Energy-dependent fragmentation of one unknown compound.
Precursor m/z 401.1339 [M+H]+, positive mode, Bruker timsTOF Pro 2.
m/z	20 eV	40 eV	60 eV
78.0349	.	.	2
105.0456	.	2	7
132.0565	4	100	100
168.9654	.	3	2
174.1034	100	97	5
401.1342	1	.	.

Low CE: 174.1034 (C10H12N3+) most intense. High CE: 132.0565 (C7H6N3+) most intense.
1. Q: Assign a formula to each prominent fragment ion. 174.1034 C10H12N3+; 132.0565 C7H6N3+
2. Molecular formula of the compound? C20H25BrN4
3. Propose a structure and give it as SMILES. CC(C)n1ncc2cc(CNC(C)(C)Cc3ccc(Br)cc3)cnc21
